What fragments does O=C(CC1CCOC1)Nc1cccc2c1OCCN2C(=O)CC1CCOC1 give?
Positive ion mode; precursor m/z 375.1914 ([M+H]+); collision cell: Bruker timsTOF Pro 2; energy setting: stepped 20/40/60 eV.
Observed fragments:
375.192 (100) / 151.087 (93) / 263.139 (90) /
69.034 (32) / 177.067 (8) / 108.044 (6) /
123.055 (6) / 121.076 (5)
